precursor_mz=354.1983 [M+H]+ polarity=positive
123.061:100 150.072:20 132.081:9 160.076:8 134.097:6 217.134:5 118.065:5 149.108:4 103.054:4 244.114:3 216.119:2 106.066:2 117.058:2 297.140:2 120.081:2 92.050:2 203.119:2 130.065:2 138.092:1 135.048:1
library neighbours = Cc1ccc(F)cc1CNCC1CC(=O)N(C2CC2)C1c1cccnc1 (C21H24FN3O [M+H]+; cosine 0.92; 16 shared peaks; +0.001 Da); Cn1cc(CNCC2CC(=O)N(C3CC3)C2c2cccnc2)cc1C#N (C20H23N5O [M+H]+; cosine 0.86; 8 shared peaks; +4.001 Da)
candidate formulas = C23H28ClN (0.0 ppm), C21H24FN3O (+1.9 ppm), C11H22F3N9O (+3.1 ppm); 34 CHNOPSFCl formulas within 10 ppm
formula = C21H24FN3O
fragments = 150.072 C9H9FN+, 132.081 C9H10N+, 123.061 C8H8F+
groups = lactam, secondary amine, benzene ring, pyridine, aryl fluoride
smiles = Cc1cc(F)ccc1CNCC1CC(=O)N(C2CC2)C1c1cccnc1
instrument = Bruker timsTOF Pro 2
collision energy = 40 eV
ccs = 182.3
